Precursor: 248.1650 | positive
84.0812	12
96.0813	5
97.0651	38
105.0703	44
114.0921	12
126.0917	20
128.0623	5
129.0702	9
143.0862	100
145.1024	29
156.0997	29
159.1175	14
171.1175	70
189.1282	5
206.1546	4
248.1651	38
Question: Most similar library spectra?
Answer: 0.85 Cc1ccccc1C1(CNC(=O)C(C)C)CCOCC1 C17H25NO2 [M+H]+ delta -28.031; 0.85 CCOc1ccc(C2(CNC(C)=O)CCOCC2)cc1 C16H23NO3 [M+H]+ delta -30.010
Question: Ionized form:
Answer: [M+H]+
Question: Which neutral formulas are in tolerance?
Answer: C8H21N7S (-0.8 ppm), C15H21NO2 (+2.0 ppm), C12H22FNO3 (-2.6 ppm), C10H22ClN5 (+5.5 ppm), C8H18FN7O (+8.2 ppm)
Question: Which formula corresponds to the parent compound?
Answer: C15H21NO2
Question: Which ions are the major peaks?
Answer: 171.1175 C13H15+, 159.1175 C12H15+, 145.1024 C11H13+, 143.0862 C11H11+, 126.0917 C7H12NO+, 114.0921 C6H12NO+, 105.0703 C8H9+, 97.0651 C6H9O+
Question: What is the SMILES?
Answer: CC(=O)NCC1(c2ccccc2C)CCOCC1
Question: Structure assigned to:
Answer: N-{[4-(2-methylphenyl)oxan-4-yl]methyl}acetamide
Question: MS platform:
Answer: Bruker timsTOF Pro 2
Question: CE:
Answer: 20 eV
Question: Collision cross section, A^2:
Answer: 155.7
